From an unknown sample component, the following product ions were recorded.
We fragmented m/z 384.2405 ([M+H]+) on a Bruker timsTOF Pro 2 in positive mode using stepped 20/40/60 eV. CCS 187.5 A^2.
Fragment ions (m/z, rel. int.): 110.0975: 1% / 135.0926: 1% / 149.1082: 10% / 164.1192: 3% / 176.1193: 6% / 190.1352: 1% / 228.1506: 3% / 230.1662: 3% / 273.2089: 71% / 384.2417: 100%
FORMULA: C21H29N5O2
RDBE: 10
SMILES: Cc1nc2c(c(N3CC4CN(C(=O)C5CCNC5=O)CC4(C)C3)n1)CCCC2
